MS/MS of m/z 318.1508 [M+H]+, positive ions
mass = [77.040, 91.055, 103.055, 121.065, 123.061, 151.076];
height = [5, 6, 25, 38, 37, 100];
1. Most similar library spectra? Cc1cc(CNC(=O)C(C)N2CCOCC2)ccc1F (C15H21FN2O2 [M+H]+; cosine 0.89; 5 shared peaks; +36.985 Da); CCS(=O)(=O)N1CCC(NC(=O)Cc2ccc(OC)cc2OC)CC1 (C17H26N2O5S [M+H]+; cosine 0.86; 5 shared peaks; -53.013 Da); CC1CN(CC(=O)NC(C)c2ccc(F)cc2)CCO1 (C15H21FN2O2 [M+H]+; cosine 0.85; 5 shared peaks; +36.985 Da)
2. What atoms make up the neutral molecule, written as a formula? C18H20FNO3
3. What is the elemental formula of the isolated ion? C18H21FNO3+
4. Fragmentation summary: 151.076 C9H11O2+; 123.061 C8H8F+
5. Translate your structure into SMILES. COc1ccc(CC(=O)NC(C)c2cccc(F)c2)c(OC)c1
6. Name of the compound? 2-(2,4-dimethoxyphenyl)-N-[1-(3-fluorophenyl)ethyl]acetamide
7. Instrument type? Bruker timsTOF Pro 2
8. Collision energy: 40 eV
9. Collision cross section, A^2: 177.6
